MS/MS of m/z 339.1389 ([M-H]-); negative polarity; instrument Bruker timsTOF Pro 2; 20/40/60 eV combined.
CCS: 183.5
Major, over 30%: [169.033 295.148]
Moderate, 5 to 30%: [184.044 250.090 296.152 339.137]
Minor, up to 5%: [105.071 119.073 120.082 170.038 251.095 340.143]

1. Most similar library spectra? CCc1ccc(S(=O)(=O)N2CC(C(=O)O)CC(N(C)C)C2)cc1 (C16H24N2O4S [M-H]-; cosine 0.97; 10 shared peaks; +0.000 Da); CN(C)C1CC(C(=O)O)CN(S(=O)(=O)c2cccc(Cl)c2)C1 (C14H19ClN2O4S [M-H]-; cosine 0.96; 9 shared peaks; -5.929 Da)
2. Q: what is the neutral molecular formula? C16H24N2O4S
3. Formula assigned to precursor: C16H23N2O4S-
4. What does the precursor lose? CO2 (carbon dioxide) to 295.148
5. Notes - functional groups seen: carboxylic acid, tertiary amine, sulfonamide, benzene ring, piperidine
6. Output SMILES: c1(S(=O)(=O)N2CC(C(=O)O)CC(N(C)C)C2)ccc(C)c(C)c1
